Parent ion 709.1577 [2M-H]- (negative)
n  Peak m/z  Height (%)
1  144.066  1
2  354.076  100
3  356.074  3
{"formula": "C16H18ClNO6", "precursor_ion": "C32H35Cl2N2O12-", "fragments": "354.076 C16H17ClNO6-", "smiles": "O=C(O)CC1CN(C(=O)Cc2cc(Cl)c3c(c2)OCCO3)CCO1", "name": "2-{4-[2-(8-chloro-2,3-dihydro-1,4-benzodioxin-6-yl)acetyl]morpholin-2-yl}acetic acid", "instrument": "Bruker timsTOF Pro 2", "collision_energy": "20 eV", "ccs": "240.8"}
